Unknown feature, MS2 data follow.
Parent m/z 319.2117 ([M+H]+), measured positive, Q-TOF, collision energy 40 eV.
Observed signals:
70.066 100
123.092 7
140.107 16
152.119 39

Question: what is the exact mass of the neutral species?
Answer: 318.2056
Question: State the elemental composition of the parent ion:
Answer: C17H27N4O2+
Question: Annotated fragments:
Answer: 152.119 C8H14N3+, 140.107 C8H14NO+, 70.066 C4H8N+
Question: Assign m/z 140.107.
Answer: C8H14NO+
Question: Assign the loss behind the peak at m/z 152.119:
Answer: C9H13NO2
Question: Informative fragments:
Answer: 70.066 = pyrrolinium (proline/pyrrolidine immonium)
Question: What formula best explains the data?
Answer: C17H26N4O2
Question: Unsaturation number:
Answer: 7
Question: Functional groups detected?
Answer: amide; pyrrolidine; imidazole
Question: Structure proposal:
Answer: CCCC(=O)N1CCCC1C(=O)N1CCC(c2nccn2C)C1
